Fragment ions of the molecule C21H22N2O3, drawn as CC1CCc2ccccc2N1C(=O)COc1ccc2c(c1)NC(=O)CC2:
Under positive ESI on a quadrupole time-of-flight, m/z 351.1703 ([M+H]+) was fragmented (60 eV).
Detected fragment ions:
large, >30%: 117.058; 118.065; 132.081. medium, 5-30%: 91.055; 106.065; 130.067; 131.073; 131.086; 144.081; 145.089; 146.060; 146.096; 160.113; 188.108. small, <5%: 105.071; 115.055.
Collision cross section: 191.9
